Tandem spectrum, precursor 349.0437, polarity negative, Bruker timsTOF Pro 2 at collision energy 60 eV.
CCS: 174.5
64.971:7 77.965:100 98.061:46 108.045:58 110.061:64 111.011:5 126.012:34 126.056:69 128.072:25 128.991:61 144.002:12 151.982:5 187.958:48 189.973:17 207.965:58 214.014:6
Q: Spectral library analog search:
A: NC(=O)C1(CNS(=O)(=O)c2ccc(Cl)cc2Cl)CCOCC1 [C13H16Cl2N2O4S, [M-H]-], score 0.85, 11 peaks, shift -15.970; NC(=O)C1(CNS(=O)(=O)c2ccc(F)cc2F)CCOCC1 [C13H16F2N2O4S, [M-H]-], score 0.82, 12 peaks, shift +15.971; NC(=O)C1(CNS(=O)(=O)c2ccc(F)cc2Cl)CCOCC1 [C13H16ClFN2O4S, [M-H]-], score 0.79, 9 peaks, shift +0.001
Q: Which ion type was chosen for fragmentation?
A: [M-H]-
Q: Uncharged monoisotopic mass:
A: 350.0503
Q: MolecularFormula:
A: C13H16ClFN2O4S
Q: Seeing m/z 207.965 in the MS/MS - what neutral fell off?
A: C7H11NO2
Q: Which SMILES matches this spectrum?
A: NC(=O)C1(CNS(=O)(=O)c2cc(Cl)ccc2F)CCOCC1
